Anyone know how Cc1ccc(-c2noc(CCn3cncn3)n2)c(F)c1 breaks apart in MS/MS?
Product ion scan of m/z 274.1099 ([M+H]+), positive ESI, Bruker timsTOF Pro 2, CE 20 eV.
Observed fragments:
HIGH, 30-100%: 274.1104 [C13H13FN5O+] 205.0777 [C11H10FN2O+] 177.0463 [C9H6FN2O+] 124.0511 163.0672 [C9H8FN2+]
MID, 5-30%: 203.0730 70.0413 [C2H4N3+] 149.0516 [C8H6FN2+]
LOW, 0-5%: 220.1000 151.0679 [C8H8FN2+] 177.0837 [C10H10FN2+]
Ion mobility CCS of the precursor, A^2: 163.6
